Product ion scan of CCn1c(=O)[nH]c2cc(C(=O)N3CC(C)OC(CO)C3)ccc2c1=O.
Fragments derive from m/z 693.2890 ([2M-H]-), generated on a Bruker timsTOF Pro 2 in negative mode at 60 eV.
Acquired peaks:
[346.1408,100]
[328.1306,4]
[316.1302,3]
[189.0667,9]
CCS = 257.4
